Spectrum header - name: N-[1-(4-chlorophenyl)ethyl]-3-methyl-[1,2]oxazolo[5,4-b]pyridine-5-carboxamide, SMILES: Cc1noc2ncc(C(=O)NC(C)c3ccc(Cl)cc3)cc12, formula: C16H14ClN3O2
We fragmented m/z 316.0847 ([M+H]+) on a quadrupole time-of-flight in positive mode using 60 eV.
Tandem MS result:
intense (30-100%): 78.034; 103.054 [C8H7+]; 105.045 [C6H5N2+]; 106.029; 133.040 [C7H5N2O+]
moderate (5-30%): 77.039 [C6H5+]; 124.039; 82.029; 80.050; 147.020 [C7H3N2O2+]; 120.008; 151.051; 139.031 [C8H8Cl+]; 66.034; 93.045 [C5H5N2+]; 96.045
CCS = 181.4
